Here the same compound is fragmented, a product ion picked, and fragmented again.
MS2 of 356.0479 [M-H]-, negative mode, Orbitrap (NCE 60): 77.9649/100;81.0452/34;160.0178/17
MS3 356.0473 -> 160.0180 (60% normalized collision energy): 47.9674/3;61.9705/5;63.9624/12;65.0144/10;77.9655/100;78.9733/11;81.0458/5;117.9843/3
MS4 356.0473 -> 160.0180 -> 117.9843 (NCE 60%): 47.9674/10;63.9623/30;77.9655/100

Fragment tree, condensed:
C14H15ClN3O4S- -(C10H9ClO2)-> C4H6N3O2S- -(C2H4N)-> C2H2N2O2S-
Question: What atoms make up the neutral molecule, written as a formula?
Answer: C14H16ClN3O4S
Question: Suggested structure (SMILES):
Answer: Cn1cc(S(=O)(=O)NCC(Cc2cccc(Cl)c2)C(=O)O)cn1
